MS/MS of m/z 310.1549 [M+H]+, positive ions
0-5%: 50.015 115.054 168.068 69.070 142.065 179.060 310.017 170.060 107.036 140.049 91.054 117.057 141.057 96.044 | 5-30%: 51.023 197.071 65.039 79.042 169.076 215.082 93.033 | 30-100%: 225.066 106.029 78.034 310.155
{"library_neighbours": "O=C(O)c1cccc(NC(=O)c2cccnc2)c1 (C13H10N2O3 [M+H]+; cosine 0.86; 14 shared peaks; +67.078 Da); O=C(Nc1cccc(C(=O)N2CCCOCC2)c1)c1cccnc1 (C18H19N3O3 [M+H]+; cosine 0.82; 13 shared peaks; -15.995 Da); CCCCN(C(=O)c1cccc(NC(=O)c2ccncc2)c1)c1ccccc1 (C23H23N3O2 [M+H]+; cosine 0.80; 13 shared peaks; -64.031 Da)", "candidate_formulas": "C10H20F5N3O2 (+0.2 ppm), C18H19N3O2 (-0.3 ppm), C10H21ClFN7O (-1.3 ppm), C13H19F4N3O (+3.9 ppm); 14 CHNOPSFCl formulas within 5 ppm", "formula": "C18H19N3O2", "neutral_losses": "C5H11N (piperidine) to 225.066", "smiles": "O=C(Nc1cccc(C(=O)N2CCCCC2)c1)c1ccncc1", "instrument": "Orbitrap ID-X, MSn scans merged into one pseudo-MS2", "collision_energy": "merged NCE 20/30/40/60"}
